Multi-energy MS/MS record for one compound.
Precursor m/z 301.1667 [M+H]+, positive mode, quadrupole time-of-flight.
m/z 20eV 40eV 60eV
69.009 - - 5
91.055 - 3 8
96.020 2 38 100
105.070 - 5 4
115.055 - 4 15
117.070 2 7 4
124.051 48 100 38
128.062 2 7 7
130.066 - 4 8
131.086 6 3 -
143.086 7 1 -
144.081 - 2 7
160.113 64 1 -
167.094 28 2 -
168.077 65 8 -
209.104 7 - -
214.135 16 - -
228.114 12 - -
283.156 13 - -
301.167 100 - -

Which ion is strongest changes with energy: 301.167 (C16H21N4O2+) at the low end, 96.020 (C3H2N3O+) at the high end.
Question: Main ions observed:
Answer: 283.156 C16H19N4O+, 168.077 C7H10N3O2+, 167.094 C7H11N4O+, 160.113 C11H14N+, 124.051 C5H6N3O+, 115.055 C9H7+, 96.020 C3H2N3O+
Question: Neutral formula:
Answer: C16H20N4O2
Question: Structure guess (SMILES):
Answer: c1cccc(C)c1C1CN(C(=O)c2cnn(CC)n2)CCO1
Question: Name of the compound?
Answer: 4-(2-ethyl-2H-1,2,3-triazole-4-carbonyl)-2-(2-methylphenyl)morpholine
